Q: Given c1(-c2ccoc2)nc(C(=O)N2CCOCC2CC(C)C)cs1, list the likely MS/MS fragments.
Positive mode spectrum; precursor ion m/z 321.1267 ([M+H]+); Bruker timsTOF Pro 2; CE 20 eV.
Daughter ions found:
strong (>30%): 177.9960 221.0383 321.1270
medium (5-30%): 196.0070 239.0488
weak (<5%): 251.0475
Ion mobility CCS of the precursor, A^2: 174.5
